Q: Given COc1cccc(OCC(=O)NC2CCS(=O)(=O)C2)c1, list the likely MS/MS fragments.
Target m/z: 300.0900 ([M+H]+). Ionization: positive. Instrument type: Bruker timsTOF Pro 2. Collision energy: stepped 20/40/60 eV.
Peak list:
         m/e        Abund   annotation
      77.039           67        C6H5+
      92.026           40       C6H4O+
     107.049           63       C7H7O+
     109.065           24       C7H9O+
     125.060           19      C7H9O2+
     137.060          100      C8H9O2+
     148.043           78   C5H10NO2S+
     165.055           24      C9H9O3+
CCS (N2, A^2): 169.9
